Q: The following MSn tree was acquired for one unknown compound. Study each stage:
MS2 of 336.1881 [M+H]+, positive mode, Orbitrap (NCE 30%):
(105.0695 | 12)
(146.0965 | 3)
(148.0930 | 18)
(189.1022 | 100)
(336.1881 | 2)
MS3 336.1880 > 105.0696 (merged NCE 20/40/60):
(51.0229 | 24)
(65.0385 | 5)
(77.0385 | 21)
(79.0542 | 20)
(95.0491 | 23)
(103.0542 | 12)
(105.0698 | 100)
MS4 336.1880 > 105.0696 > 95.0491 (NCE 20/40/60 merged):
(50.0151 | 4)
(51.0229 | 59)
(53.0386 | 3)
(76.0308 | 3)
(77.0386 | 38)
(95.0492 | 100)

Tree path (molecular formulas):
C18H24F2N3O+ -(C10H15F2N3O)-> C8H9+
Formula: C18H23F2N3O
Smiles: c1ccc2c(c1)CC(CNC(=O)N1CCC3(CC1)CC3(F)F)NC2
